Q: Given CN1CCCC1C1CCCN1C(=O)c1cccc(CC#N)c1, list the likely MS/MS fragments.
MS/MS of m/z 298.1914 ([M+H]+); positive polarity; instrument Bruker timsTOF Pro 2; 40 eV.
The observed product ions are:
79.0546=13 (C6H7+)
84.0811=14 (C5H10N+)
91.0544=3 (C7H7+)
95.0858=6 (C7H11+)
96.0826=4 (C6H10N+)
107.0861=4 (C8H11+)
110.0969=5 (C7H12N+)
116.0500=15 (C8H6N+)
124.1126=7 (C8H14N+)
138.1283=8 (C9H16N+)
144.0450=100 (C9H6NO+)
201.1025=2 (C12H13N2O+)
255.1490=2 (C16H19N2O+)
298.1925=16 (C18H24N3O+)
CCS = 173.9
